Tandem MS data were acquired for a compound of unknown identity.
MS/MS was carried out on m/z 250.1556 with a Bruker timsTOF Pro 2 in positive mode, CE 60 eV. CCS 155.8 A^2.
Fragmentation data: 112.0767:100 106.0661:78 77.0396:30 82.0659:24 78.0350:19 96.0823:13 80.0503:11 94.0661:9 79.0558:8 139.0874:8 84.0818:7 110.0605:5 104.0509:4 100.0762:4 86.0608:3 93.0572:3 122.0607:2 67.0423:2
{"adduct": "[M+H]+", "formula": "C13H19N3O2", "smiles": "NC(=O)C1(O)CCCN(CCc2ccncc2)C1"}
